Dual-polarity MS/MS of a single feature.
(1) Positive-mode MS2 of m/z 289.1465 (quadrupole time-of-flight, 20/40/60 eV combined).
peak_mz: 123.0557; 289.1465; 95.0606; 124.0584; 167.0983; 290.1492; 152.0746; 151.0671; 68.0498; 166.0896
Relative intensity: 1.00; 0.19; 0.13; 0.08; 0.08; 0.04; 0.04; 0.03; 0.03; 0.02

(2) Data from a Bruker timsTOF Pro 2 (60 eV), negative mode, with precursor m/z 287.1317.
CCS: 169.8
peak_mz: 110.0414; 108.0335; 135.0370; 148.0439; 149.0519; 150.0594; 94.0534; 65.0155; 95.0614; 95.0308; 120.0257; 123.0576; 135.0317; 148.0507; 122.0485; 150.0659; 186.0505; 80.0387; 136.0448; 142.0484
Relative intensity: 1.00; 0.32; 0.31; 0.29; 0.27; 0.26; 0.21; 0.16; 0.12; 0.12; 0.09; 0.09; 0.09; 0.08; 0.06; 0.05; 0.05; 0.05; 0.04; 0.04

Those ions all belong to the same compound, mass 288.1392 from 289.1465 as [M+H]+, 288.1390 from 287.1317 as [M-H]-.
Question: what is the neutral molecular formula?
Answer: C15H17FN4O
Question: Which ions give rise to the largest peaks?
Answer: from the [M+H]+ precursor, 167.0983 C9H12FN2+, 152.0746 C8H9FN2+, 123.0557 C6H7N2O+, 95.0606 C5H7N2+
Question: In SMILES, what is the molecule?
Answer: CCc1nc(C(=O)N2CCN(C)c3cc(F)ccc32)c[nH]1
Question: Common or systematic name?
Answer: 1-(2-ethyl-1H-imidazole-4-carbonyl)-6-fluoro-4-methyl-1,2,3,4-tetrahydroquinoxaline
